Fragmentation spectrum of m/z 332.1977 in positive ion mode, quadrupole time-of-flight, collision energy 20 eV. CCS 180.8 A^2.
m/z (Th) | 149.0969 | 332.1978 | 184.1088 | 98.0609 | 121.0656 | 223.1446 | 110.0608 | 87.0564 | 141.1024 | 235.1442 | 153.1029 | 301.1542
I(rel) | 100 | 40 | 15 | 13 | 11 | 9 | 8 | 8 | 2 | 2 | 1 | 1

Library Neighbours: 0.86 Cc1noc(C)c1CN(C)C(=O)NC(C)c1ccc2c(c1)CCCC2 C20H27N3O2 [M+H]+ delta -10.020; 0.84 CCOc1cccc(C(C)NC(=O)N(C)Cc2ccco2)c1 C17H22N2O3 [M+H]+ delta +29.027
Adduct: [M+H]+
Candidate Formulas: C15H26FN3O4 (-0.9 ppm), C16H30NO4P (-2.5 ppm), C18H25N3O3 (+2.5 ppm), C18H28ClF2N (+7.8 ppm), C15H26F5NO (-9.2 ppm); 24 CHNOPSFCl formulas within 10 ppm
Formula: C18H25N3O3
Fragments: 223.1446 C12H19N2O2+; 184.1088 C8H14N3O2+; 149.0969 C10H13O+; 121.0656 C8H9O+; 98.0609 C5H8NO+
Smiles: CCOc1cccc(C(C)NC(=O)N(C)Cc2c(C)noc2C)c1
Name: 3-[(3,5-dimethyl-1,2-oxazol-4-yl)methyl]-1-[1-(3-ethoxyphenyl)ethyl]-3-methylurea
